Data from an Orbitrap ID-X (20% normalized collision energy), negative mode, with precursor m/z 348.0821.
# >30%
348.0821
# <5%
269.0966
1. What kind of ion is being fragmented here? [M-H]-
2. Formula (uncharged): C16H16FN3O3S
3. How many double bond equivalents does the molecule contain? 10
4. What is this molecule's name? N-(1-ethyl-1H-benzimidazol-5-yl)-3-fluoro-4-methoxybenzenesulfonamide
5. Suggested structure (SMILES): CCn1cnc2cc(NS(=O)(=O)c3ccc(OC)c(F)c3)ccc21
